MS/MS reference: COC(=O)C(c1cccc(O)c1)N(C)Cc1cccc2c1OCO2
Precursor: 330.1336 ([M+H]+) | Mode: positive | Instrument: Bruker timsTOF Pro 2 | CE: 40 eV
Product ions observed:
<peaks>
77.0391 (0.083)
79.0547 (0.062)
105.0338 (0.033)
135.0446 (1.000)
</peaks>
Ion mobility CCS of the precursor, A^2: 174.7
